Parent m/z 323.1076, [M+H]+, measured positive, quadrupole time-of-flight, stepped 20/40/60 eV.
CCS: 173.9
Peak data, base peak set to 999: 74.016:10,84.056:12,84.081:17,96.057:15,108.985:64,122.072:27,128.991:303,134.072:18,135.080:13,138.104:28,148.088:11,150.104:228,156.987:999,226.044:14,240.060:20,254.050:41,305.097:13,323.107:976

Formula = C15H16ClFN4O
Rdbe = 9
Smiles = Cc1nc(C2CCCCN2C(=O)c2cccc(Cl)c2F)n[nH]1
